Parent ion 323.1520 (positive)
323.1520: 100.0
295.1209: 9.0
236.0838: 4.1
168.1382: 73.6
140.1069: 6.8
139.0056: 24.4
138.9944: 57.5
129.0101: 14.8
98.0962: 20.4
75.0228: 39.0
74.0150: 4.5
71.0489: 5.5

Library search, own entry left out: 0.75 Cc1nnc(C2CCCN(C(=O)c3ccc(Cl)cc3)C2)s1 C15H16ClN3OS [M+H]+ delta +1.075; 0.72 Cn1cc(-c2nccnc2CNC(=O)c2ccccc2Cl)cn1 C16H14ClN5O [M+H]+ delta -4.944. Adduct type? [M+H]+. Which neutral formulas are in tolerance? C17H23ClN2O2 (-0.3 ppm), C15H19FN4O3 (+1.9 ppm), C10H20ClFN8O (+4.5 ppm); 17 CHNOPSFCl formulas within 5 ppm. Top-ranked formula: C17H23ClN2O2. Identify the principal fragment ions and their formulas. 168.1382 C10H18NO+, 138.9944 C7H4ClO+, 75.0228 C6H3+. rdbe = 7. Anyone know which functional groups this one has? amide; tertiary amine; benzene ring; piperidine; aryl chloride. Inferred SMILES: O=C(NCC1CCN(C2CCOC2)CC1)c1ccccc1Cl. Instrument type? Orbitrap ID-X, MSn scans merged into one pseudo-MS2. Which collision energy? NCE 20/40/45/60 merged.
